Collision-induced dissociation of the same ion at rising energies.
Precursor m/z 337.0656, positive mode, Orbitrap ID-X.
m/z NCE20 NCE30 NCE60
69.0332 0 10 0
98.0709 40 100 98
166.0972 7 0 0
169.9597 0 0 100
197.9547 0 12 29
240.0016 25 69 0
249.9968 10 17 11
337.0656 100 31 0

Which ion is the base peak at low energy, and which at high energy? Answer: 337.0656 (C14H18BrN4O+) and 169.9597 (C6H5BrN+), respectively.
adduct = [M+H]+
fragments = 240.0016 C10H11BrNO+; 197.9547 C7H5BrNO+; 169.9597 C6H5BrN+; 98.0709 C4H8N3+; 69.0332 C4H5O+
formula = C14H17BrN4O
smiles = Cc1nc(C)n(CC(C)C(=O)Nc2ccc(Br)cc2)n1
